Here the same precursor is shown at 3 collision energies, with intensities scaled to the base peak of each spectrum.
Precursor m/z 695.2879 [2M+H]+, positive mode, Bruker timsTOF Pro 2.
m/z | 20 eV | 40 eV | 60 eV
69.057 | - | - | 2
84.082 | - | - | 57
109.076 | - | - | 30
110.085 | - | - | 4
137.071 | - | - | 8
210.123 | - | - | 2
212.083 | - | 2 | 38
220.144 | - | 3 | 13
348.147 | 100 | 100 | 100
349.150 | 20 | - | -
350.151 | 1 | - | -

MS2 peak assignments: 348.147 C18H23ClN3O2+; 220.144 C12H18N3O+; 212.083 C11H15ClNO+; 109.076 C6H9N2+; 84.082 C5H10N+. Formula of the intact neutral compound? C18H22ClN3O2. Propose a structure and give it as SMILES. Cc1n[nH]c(C)c1CC(=O)N1CCCC(Oc2ccccc2Cl)C1.
